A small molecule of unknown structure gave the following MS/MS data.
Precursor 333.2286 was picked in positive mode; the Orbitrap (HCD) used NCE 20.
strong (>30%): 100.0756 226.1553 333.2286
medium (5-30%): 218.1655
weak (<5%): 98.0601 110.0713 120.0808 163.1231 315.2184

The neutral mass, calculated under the [M+H]+ assumption, is 333.2286 - 1.0073 = 332.2213 Da.
5 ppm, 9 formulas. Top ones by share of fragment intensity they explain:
C18H28N4O2 +0.3 ppm, 100%
C15H29FN4O3 -3.1 ppm, 91%
C16H33N2O3P -4.7 ppm, 50%
C11H25FN10O +4.9 ppm, 60%
The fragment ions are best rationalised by C18H28N4O2 (delta +0.3 ppm, RDBE 7).
The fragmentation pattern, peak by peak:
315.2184 C18H27N4O+, loss of water (H2O)
226.1553 C11H20N3O2+, loss of C7H9N
218.1655 C13H20N3+, loss of C5H9NO2
120.0808 C8H10N+, loss of C10H19N3O2
100.0756 C5H10NO+, loss of C13H19N3O; methylene-morpholinium
98.0601 C5H8NO+, loss of C13H21N3O
Explained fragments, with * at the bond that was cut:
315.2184 *CCN(CC*)CC(=O)N1CCN(CCc2cccc(C)n2)CC1
226.1553 *CN1CCN(C(=O)CN2CCOCC2)CC1
120.0808 *CCc1cccc(C)n1
100.0756 *CN1CCOCC1
Structure: Cc1cccc(CCN2CCN(C(=O)CN3CCOCC3)CC2)n1 (C18H28N4O2).
